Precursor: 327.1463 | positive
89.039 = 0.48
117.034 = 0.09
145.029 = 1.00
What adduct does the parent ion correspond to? [M+H]+. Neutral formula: C17H18N4O3. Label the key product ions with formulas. 145.029 C9H5O2+; 117.034 C8H5O+; 89.039 C7H5+. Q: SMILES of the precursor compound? CCc1n[nH]c(C2CN(C(=O)c3coc4ccccc34)CCO2)n1. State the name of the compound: 4-(1-benzofuran-3-carbonyl)-2-(3-ethyl-1H-1,2,4-triazol-5-yl)morpholine. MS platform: Bruker timsTOF Pro 2. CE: 60 eV. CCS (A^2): 176.2.
